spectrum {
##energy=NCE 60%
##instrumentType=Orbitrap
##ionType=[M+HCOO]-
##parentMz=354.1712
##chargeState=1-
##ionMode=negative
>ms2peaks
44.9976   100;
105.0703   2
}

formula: C20H23NO2
smiles: Cc1cccc(CC(=O)NCC2(O)CCc3ccccc3C2)c1
